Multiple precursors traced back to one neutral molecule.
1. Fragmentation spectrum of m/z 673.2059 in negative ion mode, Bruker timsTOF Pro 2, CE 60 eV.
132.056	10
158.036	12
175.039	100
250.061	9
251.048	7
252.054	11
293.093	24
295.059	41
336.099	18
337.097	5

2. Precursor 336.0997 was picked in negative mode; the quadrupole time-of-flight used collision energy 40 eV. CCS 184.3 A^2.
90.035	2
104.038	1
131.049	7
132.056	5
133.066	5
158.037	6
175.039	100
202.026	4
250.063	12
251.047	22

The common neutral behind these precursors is 337.1066 from 673.2059 as [2M-H]-; 337.1070 from 336.0997 as [M-H]-.
FORMULA	C18H15N3O4
FRAGMENTS	from the [2M-H]- precursor, 336.099 C18H14N3O4-, 250.061 C14H8N3O2-, 158.036 C8H4N3O-, 132.056 C7H6N3-
SMILES	C=CCOc1ccc(C(=O)Nc2cccc(-c3noc(=O)[nH]3)c2)cc1
